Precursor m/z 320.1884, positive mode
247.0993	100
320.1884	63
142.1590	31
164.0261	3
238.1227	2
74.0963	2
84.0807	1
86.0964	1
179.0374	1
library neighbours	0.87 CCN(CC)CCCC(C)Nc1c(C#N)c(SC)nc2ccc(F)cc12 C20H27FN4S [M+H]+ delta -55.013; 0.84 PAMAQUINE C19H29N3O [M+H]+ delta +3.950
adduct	[M+H]+
formula	C18H26ClN3
fragments	247.0993 C14H16ClN2+, 164.0261 C9H7ClN+, 142.1590 C9H20N+
neutral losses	C4H11N (diethylamine) to 247.0993
name	Chloroquine
smiles	CCN(CC)CCCC(C)Nc1ccnc2cc(Cl)ccc12
instrument	Orbitrap ID-X
collision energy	NCE 20
